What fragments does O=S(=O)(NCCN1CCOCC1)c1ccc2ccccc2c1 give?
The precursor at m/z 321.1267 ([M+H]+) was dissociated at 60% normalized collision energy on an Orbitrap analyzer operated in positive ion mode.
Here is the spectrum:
tall, > 30 %: [70.0648, 100.0754, 114.0910, 145.0646, 155.0601]
medium, 5–30 %: [42.0336, 84.0804, 86.0960, 88.0754, 191.0162]
short, ≤ 5 %: [45.0333, 56.0492, 58.0648, 68.0490, 127.0542, 234.0588]
